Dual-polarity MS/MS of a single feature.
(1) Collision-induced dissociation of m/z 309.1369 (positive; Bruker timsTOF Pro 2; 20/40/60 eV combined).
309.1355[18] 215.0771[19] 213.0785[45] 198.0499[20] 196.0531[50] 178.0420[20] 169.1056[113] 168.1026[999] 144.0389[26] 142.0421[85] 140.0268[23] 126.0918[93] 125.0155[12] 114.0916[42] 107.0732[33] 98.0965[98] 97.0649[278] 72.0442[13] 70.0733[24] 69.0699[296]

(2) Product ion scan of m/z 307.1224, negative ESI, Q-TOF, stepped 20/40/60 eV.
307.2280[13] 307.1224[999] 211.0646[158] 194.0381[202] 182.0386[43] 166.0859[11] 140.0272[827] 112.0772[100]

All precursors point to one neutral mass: 308.1296 from 309.1369 as [M+H]+; 308.1297 from 307.1224 as [M-H]-.
1. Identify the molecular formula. C16H21ClN2O2
2. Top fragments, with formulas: from the [M-H]- precursor, 211.0646 C10H12ClN2O-; 194.0381 C10H9ClNO-; 182.0386 C9H9ClNO-; 140.0272 C7H7ClN-; 112.0772 C6H10NO-
3. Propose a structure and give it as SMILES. Cc1ccc(NC(=O)CCNC(=O)C2CCCC2)cc1Cl
